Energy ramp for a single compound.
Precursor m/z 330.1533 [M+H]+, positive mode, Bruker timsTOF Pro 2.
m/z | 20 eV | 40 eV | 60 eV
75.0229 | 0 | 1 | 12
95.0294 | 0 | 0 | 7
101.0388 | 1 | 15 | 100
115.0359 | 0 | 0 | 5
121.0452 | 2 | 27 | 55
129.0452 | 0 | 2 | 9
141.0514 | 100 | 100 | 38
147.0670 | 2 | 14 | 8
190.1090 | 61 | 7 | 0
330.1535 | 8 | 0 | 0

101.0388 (C8H5+) becomes the base peak at high energy, while 141.0514 (C8H7F2+) holds that role at low energy.
Q: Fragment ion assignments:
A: 190.1090 C9H12N5+; 147.0670 C7H7N4+; 141.0514 C8H7F2+; 121.0452 C8H6F+; 101.0388 C8H5+; 75.0229 C6H3+
Q: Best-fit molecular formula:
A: C17H17F2N5
Q: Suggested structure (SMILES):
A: c1(F)ccc(C(C)N2CCN(c3nccnc3C#N)CC2)c(F)c1
